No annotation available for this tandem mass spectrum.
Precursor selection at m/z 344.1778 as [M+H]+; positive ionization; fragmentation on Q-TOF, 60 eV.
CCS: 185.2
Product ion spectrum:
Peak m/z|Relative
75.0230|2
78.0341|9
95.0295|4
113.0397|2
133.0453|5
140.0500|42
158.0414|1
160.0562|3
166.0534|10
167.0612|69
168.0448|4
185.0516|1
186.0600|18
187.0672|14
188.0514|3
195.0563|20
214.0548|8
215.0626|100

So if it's [M+H]+, the molecule itself is 344.1778 - 1.0073 = 343.1705 Da.
Within 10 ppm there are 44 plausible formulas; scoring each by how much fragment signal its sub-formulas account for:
C20H26NO2P +1.2 ppm, 58%
C10H24F2N7O2P +2.4 ppm, 68%
C19H22FN3O2 +2.7 ppm, 93%
Consensus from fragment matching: C19H22FN3O2 (+2.7 ppm error, RDBE 10).
Fragment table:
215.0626 C12H8FN2O+, loss of C7H15NO
214.0548 C12H7FN2O+, loss of C7H16NO
187.0672 C11H8FN2+, loss of C8H15NO2
186.0600 C11H7FN2+, loss of C8H16NO2
95.0295 C6H4F+, loss of C13H19N3O2
78.0341 C5H4N+, loss of C14H19FN2O2
Each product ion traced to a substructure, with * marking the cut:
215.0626 *C(=O)c1cccnc1Nc1ccccc1F
214.0548 *C(=O)c1cccnc1Nc1ccccc1F
187.0672 *c1cccnc1Nc1ccccc1F
186.0600 *c1cccnc1Nc1ccccc1F
Verdict: CC1CN(C(=O)c2cccnc2Nc2ccccc2F)CC(C)(C)O1 (formula C19H22FN3O2).
